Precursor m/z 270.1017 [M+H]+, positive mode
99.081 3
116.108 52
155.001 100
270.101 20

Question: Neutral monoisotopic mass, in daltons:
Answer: 269.0931
Question: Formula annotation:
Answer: C12H16ClN3O2
Question: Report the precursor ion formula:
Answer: C12H17ClN3O2+
Question: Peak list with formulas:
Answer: 155.001 C6H4ClN2O+; 116.108 C6H14NO+; 99.081 C6H11O+
Question: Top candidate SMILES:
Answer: CC1(CO)CCCN1C(=O)Nc1cncc(Cl)c1
Question: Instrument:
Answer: Bruker timsTOF Pro 2
Question: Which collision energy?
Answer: 20 eV
Question: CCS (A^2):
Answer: 162.8
